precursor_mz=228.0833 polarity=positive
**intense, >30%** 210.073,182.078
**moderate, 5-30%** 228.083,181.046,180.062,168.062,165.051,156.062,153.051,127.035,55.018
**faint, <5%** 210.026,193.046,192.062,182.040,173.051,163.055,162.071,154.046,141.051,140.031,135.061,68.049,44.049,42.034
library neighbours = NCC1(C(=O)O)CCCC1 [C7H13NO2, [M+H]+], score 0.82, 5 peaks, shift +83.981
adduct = [M+H]+
neutral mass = 227.0758
candidate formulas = C6H17N3O2S2 (-0.9 ppm), C11H11F2NO2 (+1.1 ppm), C8H12F3NO3 (-4.0 ppm); 5 CHNOPSFCl formulas within 5 ppm
formula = C11H11F2NO2
fragments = 210.073 C11H10F2NO+; 182.078 C10H10F2N+; 181.046 C10H7F2O+; 168.062 C9H8F2N+; 165.051 C10H7F2+; 156.062 C8H8F2N+; 153.051 C9H7F2+; 55.018 C3H3O+
smiles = O=C(O)C1CNCC1c1ccc(F)cc1F
name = (3S,4R)-4-(2,4-DIFLUOROPHENYL)PYRROLIDINE-3-CARBOXYLIC ACID
instrument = Orbitrap ID-X
collision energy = NCE 30%
